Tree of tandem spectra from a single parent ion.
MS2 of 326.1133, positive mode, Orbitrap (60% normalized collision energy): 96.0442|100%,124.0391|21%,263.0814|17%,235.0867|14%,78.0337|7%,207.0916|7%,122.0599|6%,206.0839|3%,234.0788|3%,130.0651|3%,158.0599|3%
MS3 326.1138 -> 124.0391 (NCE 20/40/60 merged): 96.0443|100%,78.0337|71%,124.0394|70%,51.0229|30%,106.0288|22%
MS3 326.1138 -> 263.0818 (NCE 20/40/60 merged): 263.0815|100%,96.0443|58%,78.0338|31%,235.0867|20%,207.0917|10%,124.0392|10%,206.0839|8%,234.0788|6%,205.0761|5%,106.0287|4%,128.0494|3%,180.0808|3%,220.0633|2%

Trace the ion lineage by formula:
C17H16N3O4+ -(CH5NO2)-> C16H11N2O2+
1. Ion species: [M+H]+
2. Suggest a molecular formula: C17H15N3O4
3. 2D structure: NC(=O)CN1C(=O)C(O)(CC(=O)c2ccccn2)c2ccccc21
